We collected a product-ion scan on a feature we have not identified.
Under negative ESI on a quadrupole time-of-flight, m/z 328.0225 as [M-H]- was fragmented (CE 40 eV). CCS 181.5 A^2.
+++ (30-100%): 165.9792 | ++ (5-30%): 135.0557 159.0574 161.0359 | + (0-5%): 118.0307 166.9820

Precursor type [M-H]-; M(neutral) = 328.0225 + 1.0073 = 329.0298 Da.
94 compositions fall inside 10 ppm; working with C15H11N3O2S2 (+1.5 ppm; RDBE 12).
Taking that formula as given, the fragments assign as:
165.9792 C7H4NS2-, loss of C8H6N2O2
161.0359 C8H5N2O2-, loss of C7H5NS2
135.0557 C7H7N2O-, loss of C8H3NOS2
118.0307 C7H4NO-, loss of C8H6N2OS2
Fragment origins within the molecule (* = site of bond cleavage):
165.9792 *c1csc(-c2cccs2)n1
161.0359 *C(=O)Nc1cccc(C(N)=O)c1
135.0557 *Nc1cccc(C(N)=O)c1
118.0307 *c1cccc(C(N)=O)c1
Pretty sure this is s1cc(C(=O)Nc2cccc(C(N)=O)c2)nc1-c1cccs1 - formula checks out as C15H11N3O2S2.
